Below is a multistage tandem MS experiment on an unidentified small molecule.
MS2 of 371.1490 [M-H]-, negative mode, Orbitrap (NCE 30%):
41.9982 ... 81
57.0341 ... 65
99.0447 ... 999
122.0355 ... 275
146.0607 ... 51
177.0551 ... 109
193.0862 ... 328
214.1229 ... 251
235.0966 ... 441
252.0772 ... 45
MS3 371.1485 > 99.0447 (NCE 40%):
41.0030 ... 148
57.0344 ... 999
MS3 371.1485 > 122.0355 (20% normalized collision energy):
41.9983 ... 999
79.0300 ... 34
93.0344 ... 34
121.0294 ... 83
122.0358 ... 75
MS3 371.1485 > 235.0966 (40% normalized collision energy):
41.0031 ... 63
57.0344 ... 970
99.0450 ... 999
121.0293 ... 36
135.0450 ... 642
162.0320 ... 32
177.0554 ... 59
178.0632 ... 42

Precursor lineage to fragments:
C21H23O6- -(C16H16O4)-> C5H7O2-
C21H23O6- -(C8H8O2)-> C13H15O4-
Question: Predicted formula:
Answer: C21H24O6
Question: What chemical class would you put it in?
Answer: Phenylpropanoids and polyketides > Diarylheptanoids > Linear diarylheptanoids
Question: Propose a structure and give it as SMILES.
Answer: COc1cc(CCC(=O)CC(=O)CCc2ccc(O)c(OC)c2)ccc1O
Question: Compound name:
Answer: Tetrahydrocurcumin
